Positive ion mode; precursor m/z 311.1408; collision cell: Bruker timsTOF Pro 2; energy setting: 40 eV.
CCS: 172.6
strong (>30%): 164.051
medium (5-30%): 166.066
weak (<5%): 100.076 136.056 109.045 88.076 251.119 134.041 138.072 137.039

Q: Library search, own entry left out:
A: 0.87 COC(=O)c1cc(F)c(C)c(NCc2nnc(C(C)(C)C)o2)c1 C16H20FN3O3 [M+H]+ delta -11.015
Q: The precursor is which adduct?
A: [M+H]+
Q: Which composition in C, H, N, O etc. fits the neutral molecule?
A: C15H19FN2O4
Q: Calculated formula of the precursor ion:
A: C15H20FN2O4+
Q: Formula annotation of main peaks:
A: 166.066 C9H9FNO+; 164.051 C9H7FNO+; 136.056 C8H7FN+; 109.045 C7H6F+; 100.076 C5H10NO+
Q: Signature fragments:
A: 109.045 = fluorobenzyl, 100.076 = methylene-morpholinium
Q: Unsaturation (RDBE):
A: 7
Q: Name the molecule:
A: methyl 3-fluoro-4-methyl-5-{[2-(morpholin-4-yl)-2-oxoethyl]amino}benzoate
Q: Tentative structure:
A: O1CCN(C(=O)CNc2cc(C(=O)OC)cc(F)c2C)CC1
